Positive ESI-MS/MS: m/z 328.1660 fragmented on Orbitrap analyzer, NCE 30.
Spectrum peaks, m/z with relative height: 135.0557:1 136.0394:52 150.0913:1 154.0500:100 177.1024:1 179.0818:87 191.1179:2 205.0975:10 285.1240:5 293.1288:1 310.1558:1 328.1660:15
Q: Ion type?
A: [M+H]+
Q: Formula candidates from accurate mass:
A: C11H27ClN5O2P (-1.1 ppm), C18H21N3O3 (+1.3 ppm), C13H22ClN7O (+3.9 ppm); 17 CHNOPSFCl formulas within 5 ppm
Q: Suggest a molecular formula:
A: C18H21N3O3
Q: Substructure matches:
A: amide; methoxy; aniline nitrogen; benzene ring; pyridine; piperazine
Q: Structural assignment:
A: C1CN(C(=O)c2cccn(C)c2=O)CCN1c1ccccc1OC
Q: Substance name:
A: 3-[4-(2-methoxyphenyl)piperazine-1-carbonyl]-1-methyl-1,2-dihydropyridin-2-one
